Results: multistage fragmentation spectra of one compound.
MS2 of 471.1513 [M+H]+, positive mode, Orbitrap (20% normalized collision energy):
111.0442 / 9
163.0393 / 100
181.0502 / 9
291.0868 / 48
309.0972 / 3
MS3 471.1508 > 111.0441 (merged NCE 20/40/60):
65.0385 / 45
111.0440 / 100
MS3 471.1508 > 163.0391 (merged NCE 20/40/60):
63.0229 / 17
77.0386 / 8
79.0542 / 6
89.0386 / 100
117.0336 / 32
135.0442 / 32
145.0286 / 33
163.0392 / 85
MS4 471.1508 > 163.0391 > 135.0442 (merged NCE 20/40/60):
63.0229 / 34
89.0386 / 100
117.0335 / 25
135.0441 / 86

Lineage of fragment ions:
C21H27O12+ -(C15H20O10)-> C6H7O2+
C21H27O12+ -(C12H20O9)-> C9H7O3+ -(CO)-> C8H7O2+
Q: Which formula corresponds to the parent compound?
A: C21H26O12
Q: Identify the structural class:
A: Hydroxycinnamic acids and derivatives
Q: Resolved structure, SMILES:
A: c1(O)cc(C=CC(=O)OC2C(O)C=CC(OC3OC(CO)C(O)C(O)C3O)C2O)ccc1O
